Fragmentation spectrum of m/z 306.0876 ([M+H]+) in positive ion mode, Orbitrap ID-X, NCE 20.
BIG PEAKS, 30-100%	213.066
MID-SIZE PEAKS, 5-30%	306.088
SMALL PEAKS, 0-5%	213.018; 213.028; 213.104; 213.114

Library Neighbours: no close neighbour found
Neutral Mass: 305.0800
Candidate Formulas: C17H11N3O3 (+0.9 ppm), C9H12F5N3O3 (+1.4 ppm), C15H13F2N3S (+1.6 ppm), C8H17ClFN3O6 (+4.4 ppm), C15H16NO4P (-4.5 ppm); 26 CHNOPSFCl formulas within 5 ppm
Formula: C17H11N3O3
Precursor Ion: C17H12N3O3+
Fragments: 213.066 C12H9N2O2+
Rdbe: 14
Smiles: O=c1c2ccccc2nc(-c2ccco2)n1N=Cc1ccco1
